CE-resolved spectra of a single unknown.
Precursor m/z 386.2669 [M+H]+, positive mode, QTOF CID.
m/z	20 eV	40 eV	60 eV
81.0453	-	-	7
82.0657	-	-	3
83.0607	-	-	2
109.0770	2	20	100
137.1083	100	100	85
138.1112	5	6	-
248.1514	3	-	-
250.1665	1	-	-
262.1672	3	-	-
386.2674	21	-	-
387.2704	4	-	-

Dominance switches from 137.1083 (C8H13N2+) to 109.0770 (C6H9N2+) across the collision energy range.
FRAGMENTS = 137.1083 C8H13N2+, 109.0770 C6H9N2+
FORMULA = C20H31N7O
SMILES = C1(NCc2cnn(CC)c2CC)CCN(c2nc(C(=O)NC)nc(C)c2C)C1
